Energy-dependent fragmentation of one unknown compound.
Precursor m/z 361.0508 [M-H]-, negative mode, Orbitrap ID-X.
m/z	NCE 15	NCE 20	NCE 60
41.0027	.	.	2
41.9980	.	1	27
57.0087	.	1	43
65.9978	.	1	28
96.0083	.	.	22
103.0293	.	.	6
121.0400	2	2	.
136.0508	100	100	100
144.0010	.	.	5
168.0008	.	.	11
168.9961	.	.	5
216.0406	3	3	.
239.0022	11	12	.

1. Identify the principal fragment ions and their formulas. 57.0087 CHN2O-, 41.9980 CNO-
2. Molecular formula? C16H12ClFN4O3
3. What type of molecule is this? Organoheterocyclic compounds > Pyrrolidines > Phenylpyrrolidines
4. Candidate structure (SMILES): O=C(NNC1CC(=O)N(c2ccc(F)c(Cl)c2)C1=O)c1ccncc1
